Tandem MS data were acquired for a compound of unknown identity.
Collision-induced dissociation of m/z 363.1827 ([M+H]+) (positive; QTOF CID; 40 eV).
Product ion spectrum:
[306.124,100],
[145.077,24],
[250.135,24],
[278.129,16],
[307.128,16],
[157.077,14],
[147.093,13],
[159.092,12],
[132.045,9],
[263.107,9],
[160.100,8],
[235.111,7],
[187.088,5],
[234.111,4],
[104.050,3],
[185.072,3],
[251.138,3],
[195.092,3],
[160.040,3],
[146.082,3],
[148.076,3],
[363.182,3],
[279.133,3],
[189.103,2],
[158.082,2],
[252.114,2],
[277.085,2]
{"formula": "C21H22N4O2", "smiles": "CCc1nc2ccccc2n1CC(=O)Nc1cccc(C(=O)NC2CC2)c1"}
